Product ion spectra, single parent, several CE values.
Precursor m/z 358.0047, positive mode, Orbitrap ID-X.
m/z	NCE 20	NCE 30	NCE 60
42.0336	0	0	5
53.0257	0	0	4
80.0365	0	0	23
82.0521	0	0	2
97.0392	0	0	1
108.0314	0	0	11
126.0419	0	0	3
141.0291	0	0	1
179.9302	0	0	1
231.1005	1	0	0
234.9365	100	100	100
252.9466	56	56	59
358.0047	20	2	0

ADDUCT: [M+H]+
FORMULA: C12H12IN3O2
SMILES: COc1cccc(NC(=O)c2nn(C)cc2I)c1
NAME: 4-iodo-N-(3-methoxyphenyl)-1-methyl-1H-pyrazole-3-carboxamide
